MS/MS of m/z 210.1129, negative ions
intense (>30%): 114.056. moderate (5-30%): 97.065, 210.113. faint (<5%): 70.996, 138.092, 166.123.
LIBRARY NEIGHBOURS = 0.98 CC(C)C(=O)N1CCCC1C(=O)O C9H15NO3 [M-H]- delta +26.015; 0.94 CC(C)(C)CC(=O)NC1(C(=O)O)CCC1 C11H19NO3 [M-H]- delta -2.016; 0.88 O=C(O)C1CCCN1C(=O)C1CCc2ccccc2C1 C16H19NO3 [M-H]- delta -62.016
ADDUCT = [M-H]-
NEUTRAL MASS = 211.1208
CANDIDATE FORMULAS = C6H18ClN5O (+0.9 ppm), C5H18N5O2P (+1.7 ppm), C11H17NO3 (-3.2 ppm); 4 CHNOPSFCl formulas within 5 ppm
FORMULA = C11H17NO3
SMILES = O=C(O)C1CCCN1C(=O)C1CCCC1
INSTRUMENT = Orbitrap ID-X
COLLISION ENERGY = 30% (normalized)
